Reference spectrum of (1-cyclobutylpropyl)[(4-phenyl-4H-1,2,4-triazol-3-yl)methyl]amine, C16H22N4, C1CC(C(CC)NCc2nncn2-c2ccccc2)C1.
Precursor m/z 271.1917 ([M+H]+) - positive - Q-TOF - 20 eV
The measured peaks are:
175.0987 16 C9H11N4+
146.0719 100 C8H8N3+
126.1283 21 C8H16N+
97.1018 7 C7H13+
